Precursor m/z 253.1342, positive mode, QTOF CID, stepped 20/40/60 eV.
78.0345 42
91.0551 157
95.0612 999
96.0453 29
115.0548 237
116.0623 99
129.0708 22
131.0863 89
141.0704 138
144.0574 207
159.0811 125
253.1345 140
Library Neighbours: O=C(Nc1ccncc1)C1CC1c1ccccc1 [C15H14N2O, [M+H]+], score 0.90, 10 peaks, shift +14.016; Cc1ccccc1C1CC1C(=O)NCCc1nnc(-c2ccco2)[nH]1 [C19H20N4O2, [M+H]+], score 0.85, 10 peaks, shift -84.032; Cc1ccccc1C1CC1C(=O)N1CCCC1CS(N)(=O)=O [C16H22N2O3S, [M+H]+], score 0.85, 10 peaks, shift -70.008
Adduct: [M+H]+
Neutral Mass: 252.1263
Candidate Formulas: C8H18ClFN6 (+1.5 ppm), C16H16N2O (+2.6 ppm), C6H17FN8S (-4.6 ppm), C11H16F4N2 (+7.8 ppm); 13 CHNOPSFCl formulas within 10 ppm
Formula: C16H16N2O
Diagnostic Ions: 91.0551 = benzyl/tropylium
Groups: amide, benzene ring, pyridine
Smiles: CC1C(C(=O)Nc2ccncc2)C1c1ccccc1
